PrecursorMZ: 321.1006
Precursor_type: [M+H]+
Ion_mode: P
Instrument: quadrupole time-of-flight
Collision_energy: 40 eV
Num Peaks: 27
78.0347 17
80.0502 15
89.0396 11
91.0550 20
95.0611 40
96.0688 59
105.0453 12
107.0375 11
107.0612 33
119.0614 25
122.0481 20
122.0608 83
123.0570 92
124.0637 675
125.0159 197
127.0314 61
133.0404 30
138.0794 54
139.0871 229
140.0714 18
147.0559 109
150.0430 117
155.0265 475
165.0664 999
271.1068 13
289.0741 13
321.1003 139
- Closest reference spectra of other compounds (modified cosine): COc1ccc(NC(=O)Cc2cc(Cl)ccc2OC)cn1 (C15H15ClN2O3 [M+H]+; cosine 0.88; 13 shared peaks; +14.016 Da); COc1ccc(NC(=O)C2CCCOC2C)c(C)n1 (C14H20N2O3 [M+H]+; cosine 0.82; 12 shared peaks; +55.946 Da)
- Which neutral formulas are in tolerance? C16H17ClN2O3 (+1.7 ppm), C15H17N2O4P (+2.3 ppm), C12H23Cl2FO4 (-7.6 ppm), C9H13F5N4O3 (+7.9 ppm), C12H18F5O2P (-9.8 ppm); 74 CHNOPSFCl formulas within 10 ppm
- Which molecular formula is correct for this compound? C16H17ClN2O3
- Annotated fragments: 165.0664 C8H9N2O2+, 155.0265 C8H8ClO+, 124.0637 C6H8N2O+
- Notes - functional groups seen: amide, methoxy, benzene ring, pyridine, aryl chloride
- Inferred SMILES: COc1ccc(NC(=O)Cc2c(Cl)cccc2OC)c(C)n1
